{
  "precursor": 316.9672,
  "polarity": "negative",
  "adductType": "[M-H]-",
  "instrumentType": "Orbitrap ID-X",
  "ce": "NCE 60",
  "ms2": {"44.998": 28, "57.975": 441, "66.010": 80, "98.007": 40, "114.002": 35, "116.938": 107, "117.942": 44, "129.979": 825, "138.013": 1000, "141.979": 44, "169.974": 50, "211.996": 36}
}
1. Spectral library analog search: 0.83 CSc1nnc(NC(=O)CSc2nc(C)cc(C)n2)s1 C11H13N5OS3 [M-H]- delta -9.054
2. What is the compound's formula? C9H10N4OS4
3. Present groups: amide, thioether, thiazole
4. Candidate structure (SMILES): CSc1nnc(NC(=O)CSc2nc(C)cs2)s1
